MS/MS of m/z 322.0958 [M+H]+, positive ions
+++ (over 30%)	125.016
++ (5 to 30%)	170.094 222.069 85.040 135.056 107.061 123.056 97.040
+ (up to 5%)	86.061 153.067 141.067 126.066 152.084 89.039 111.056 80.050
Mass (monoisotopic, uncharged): 321.0880
Which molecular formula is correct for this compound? C15H16ClN3O3
Main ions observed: 222.069 C12H13ClNO+; 170.094 C7H12N3O2+; 125.016 C7H6Cl+
Proposed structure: O=C(Cc1cccc(Cl)c1)NC1COCC1Oc1cn[nH]c1
MS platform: Bruker timsTOF Pro 2
Collision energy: 40 eV
Collision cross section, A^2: 167.2
